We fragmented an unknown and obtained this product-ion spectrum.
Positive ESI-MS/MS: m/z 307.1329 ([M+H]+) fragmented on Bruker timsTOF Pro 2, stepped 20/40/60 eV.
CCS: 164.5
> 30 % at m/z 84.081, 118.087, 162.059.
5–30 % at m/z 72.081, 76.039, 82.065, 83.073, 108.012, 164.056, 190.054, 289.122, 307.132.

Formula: C12H22N2O5S
Smiles: CC(C)N(CC(=O)O)C(=O)C1CCN(S(C)(=O)=O)CC1
